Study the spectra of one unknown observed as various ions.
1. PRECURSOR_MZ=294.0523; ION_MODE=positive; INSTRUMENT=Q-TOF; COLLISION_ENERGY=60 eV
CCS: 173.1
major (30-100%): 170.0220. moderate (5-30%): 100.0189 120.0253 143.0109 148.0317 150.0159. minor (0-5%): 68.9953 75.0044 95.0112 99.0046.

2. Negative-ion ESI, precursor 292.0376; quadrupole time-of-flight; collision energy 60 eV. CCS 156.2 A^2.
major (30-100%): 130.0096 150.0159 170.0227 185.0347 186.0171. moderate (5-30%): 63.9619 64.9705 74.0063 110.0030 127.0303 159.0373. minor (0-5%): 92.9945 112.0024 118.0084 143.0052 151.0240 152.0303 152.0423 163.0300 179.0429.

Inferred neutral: 293.0450 from 294.0523 as [M+H]+; 293.0449 from 292.0376 as [M-H]-
{"formula": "C10H10F3N3O2S", "fragments": "from the [M-H]- precursor, 170.0227 C8H3F3N-, 150.0159 C8H2F2N-, 130.0096 C8HFN-, 74.0063 C2H4NS-, 63.9619 O2S-", "smiles": "N#Cc1ccc(S(=O)(=O)NCCN)cc1C(F)(F)F"}
